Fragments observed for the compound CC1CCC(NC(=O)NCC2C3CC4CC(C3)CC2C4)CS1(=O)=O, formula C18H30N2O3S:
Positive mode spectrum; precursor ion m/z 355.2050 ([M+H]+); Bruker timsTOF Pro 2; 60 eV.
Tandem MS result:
strong (>30%): 164.075 81.071 147.048 83.086 149.134 79.055
medium (5-30%): 93.071 107.087 84.081 119.087 91.054 105.071 77.040
weak (<5%): 147.118 192.139 103.022 85.011 121.102 91.022 101.043
CCS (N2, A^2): 191.0
